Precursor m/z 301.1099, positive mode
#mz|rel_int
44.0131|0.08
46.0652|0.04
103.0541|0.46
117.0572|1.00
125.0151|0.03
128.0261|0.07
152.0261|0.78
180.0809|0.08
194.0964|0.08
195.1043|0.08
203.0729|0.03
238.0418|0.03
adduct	[M+H]+
candidate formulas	C12H22F2O2S2 (-1.0 ppm), C8H13FN10S (-1.1 ppm), C17H17ClN2O (-1.1 ppm), C9H19Cl2FN6 (-2.0 ppm); 18 CHNOPSFCl formulas within 5 ppm
formula	C17H17ClN2O
diagnostic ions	125.0151 = chlorobenzyl
class	Benzoxazines
groups	aniline nitrogen, benzene ring, aryl chloride
name	6-chloro-N-ethyl-4-methyl-4-phenyl-3,1-benzoxazin-2-amine
smiles	CCN=C1Nc2ccc(Cl)cc2C(C)(c2ccccc2)O1
instrument	Orbitrap ID-X
collision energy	NCE 60
